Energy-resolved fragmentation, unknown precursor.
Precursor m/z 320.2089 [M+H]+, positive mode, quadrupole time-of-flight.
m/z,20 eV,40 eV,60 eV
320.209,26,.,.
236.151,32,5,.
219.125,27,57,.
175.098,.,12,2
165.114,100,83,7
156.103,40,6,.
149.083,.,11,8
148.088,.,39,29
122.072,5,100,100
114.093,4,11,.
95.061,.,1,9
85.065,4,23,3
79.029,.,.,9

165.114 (C8H13N4+) dominates at low energy and 122.072 (C6H8N3+) at high energy.
Fragments	236.151 C11H18N5O+; 219.125 C11H15N4O+; 175.098 C9H11N4+; 165.114 C8H13N4+; 156.103 C8H14NO2+; 149.083 C7H9N4+; 148.088 C8H10N3+; 122.072 C6H8N3+
Formula	C16H25N5O2
Smiles	CC(C)CC(=O)NCCC(=O)N1CCN(c2ncccn2)CC1
